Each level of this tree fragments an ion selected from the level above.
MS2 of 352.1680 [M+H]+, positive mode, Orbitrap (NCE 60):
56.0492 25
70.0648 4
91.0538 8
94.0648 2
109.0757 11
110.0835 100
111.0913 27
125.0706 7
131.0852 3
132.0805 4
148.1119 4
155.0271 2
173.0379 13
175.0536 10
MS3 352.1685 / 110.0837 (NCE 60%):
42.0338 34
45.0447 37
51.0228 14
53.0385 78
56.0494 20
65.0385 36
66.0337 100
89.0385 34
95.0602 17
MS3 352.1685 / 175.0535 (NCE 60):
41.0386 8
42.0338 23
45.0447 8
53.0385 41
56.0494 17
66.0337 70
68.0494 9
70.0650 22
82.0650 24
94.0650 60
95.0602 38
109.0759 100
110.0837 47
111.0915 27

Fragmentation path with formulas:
C17H26N3O3S+, minus C11H16NO3S gives C6H10N2+
C17H26N3O3S+, minus C11H15NO gives C6H11N2O2S+
1. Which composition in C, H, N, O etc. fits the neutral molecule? C17H25N3O3S
2. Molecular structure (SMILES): CCC(CNS(=O)(=O)c1c(C)nn(C)c1C)(OC)c1ccccc1
